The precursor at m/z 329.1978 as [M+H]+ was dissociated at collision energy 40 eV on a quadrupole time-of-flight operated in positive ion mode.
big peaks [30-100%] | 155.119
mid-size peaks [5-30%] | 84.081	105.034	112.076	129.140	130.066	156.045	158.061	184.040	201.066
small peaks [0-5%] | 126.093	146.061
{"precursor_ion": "C18H25N4O2+", "formula": "C18H24N4O2", "rdbe": "9", "smiles": "Cc1noc(-c2ccccc2)c1NC(=O)N1CCC(CN(C)C)C1", "name": "3-[(dimethylamino)methyl]-N-(3-methyl-5-phenyl-1,2-oxazol-4-yl)pyrrolidine-1-carboxamide"}
